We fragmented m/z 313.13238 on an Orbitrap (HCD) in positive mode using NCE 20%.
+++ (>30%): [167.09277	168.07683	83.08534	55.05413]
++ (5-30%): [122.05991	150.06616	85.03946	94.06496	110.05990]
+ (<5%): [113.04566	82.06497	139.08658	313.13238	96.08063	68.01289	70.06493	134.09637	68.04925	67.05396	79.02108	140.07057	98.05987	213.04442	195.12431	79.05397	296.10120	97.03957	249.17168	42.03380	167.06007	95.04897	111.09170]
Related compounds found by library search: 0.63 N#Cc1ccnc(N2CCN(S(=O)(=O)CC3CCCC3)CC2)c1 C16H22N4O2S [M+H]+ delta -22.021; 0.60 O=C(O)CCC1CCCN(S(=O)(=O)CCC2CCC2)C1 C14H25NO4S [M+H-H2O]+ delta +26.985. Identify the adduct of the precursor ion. [M+H]+. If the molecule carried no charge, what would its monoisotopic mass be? 312.1256. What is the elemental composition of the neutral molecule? C13H20N4O3S. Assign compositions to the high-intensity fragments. 167.09277 C7H11N4O+; 150.06616 C7H8N3O+; 113.04566 C3H5N4O+; 83.08534 C6H11+; 55.05413 C4H7+. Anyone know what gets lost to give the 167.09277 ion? C6H10O2S. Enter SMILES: O=C(NS(=O)(=O)C1CCCCC1)c1cn(CC2CC2)nn1.
